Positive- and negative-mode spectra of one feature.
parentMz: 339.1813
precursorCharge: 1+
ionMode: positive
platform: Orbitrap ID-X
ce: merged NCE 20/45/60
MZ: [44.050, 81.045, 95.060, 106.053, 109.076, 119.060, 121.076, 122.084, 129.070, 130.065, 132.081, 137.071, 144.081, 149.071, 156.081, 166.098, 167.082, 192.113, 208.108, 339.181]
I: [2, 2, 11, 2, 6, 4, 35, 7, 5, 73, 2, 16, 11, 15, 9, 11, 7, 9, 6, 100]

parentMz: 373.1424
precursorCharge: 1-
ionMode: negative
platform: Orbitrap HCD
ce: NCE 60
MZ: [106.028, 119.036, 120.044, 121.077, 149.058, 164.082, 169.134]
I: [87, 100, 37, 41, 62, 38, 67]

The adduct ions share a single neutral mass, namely 338.1740 from 339.1813 as [M+H]+; 338.1730 from 373.1424 as [M+Cl]-.
FORMULA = C19H22N4O2
FRAGMENTS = from the [M+Cl]- precursor, 164.082 C8H10N3O-; 121.077 C7H9N2-
SMILES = O=C(NC(CO)Cc1c[nH]c2ccccc12)C1CCc2nccn2C1
